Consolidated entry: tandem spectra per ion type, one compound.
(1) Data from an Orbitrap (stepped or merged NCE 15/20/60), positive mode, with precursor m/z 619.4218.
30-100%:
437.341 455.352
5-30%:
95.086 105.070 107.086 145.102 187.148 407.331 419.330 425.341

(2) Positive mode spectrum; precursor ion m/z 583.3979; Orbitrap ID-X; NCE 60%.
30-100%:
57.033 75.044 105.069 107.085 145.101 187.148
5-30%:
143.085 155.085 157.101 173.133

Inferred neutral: 618.4145 from 619.4218 as [M+H]+; 618.4118 from 583.3979 as [M+H-2H2O]+
{"formula": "C36H58O8", "fragments": "from the [M+H-2H2O]+ precursor, 187.148 C14H19+, 145.101 C11H13+, 105.069 C8H9+, 75.044 C3H7O2+, 57.033 C3H5O+", "class": "Lipids and lipid-like molecules > Prenol lipids", "smiles": "C123CCC(C)(C)CC1C1(C=CC4C5(C)CCC(OC6OC(C)C(O)C(O)C6O)C(C)(CO)C5CCC4(C)C1(C)CC2O)OC3", "main_family": "Apiaceae"}
